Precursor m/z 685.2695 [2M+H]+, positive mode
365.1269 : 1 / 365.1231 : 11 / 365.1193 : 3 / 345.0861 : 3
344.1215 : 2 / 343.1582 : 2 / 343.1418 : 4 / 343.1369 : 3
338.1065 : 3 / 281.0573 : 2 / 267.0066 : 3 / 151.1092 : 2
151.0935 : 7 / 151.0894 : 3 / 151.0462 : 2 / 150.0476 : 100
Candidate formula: C15H17F3N4O2. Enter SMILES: CC(C)(CNC(=O)NCc1nc(C(F)F)no1)c1ccc(F)cc1. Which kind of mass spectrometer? Bruker timsTOF Pro 2. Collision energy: 40 eV. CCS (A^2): 243.5.
